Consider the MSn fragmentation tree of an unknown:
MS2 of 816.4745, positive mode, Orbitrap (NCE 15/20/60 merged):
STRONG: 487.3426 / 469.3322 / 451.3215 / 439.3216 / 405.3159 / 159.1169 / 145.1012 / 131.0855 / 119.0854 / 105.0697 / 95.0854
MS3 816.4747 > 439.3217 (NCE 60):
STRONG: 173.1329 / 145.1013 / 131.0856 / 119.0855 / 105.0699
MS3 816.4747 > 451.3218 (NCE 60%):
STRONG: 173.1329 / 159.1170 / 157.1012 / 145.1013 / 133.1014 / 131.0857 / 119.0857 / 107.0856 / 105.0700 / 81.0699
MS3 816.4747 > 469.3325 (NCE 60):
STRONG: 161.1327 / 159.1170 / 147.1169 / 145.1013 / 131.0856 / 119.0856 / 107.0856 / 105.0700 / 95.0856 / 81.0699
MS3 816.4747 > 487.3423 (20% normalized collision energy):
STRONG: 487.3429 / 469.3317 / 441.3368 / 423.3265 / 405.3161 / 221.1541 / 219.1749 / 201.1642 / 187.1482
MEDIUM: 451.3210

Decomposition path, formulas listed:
C41H70NO15+ -(C12H27NO12)-> C29H43O3+
C41H70NO15+ -(C11H27NO12)-> C30H43O3+
C41H70NO15+ -(C11H25NO11)-> C30H45O4+
C41H70NO15+ -(C11H23NO10)-> C30H47O5+
ADDUCT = [M+NH4]+
FORMULA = C41H66O15
SMILES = CC1(CO)CCC2(C(=O)OC3OC(CO)C(O)C(O)C3O)CCC3(C)C(=CCC4C5(C)CC(O)C(OC6OCC(O)C(O)C6O)C(C)(CO)C5CCC43C)C2C1
